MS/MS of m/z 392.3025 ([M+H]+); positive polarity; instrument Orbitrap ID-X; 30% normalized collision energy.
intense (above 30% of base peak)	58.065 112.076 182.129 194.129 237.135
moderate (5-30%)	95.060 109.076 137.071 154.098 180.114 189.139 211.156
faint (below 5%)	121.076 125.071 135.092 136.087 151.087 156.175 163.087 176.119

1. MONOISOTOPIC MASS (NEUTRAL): 391.2947
2. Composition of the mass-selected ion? C21H38N5O2+
3. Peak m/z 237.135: C11H17N4O2+
4. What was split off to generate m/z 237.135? C10H21N
5. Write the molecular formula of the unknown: C21H37N5O2
6. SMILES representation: C1CC(NC(=O)NCC2OCCN(C)C2c2cnn(C)c2)CCC1(CC)CC
